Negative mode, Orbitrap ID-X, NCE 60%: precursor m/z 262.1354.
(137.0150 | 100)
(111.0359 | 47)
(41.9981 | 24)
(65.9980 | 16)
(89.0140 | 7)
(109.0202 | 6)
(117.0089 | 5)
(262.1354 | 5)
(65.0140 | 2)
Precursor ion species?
[M-H]-
Q: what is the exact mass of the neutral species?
263.1434
What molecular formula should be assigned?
C14H18FN3O
Precursor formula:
C14H17FN3O-
SMILES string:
O=C(Nc1ccc(F)nc1)N1CC2CCCC(C2)C1
Name:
N-(6-fluoropyridin-3-yl)-3-azabicyclo[3.3.1]nonane-3-carboxamide
